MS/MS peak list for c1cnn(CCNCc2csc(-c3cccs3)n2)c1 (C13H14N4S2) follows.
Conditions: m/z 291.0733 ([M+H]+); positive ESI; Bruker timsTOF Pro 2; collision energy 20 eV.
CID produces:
s [over 30%] | 179.994, 291.073
m [5 to 30%] | 181.990, 223.036, 248.031
w [up to 5%] | 225.033
CCS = 166.1
